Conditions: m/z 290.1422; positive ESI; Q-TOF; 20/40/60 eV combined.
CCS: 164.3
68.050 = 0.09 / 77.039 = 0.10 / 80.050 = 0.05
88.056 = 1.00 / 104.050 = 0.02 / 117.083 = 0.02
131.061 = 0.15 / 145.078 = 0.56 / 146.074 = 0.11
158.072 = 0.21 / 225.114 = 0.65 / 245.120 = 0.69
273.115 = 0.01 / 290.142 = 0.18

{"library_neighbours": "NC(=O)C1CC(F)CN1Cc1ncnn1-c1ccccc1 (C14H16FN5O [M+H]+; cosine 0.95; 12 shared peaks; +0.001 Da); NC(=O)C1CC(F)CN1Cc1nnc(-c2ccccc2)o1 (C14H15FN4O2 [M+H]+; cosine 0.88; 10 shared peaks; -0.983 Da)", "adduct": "[M+H]+", "formula": "C14H16FN5O", "smiles": "NC(=O)C1CC(F)CN1Cc1nncn1-c1ccccc1", "name": "(2S,4R)-4-fluoro-1-[(4-phenyl-4H-1,2,4-triazol-3-yl)methyl]pyrrolidine-2-carboxamide"}
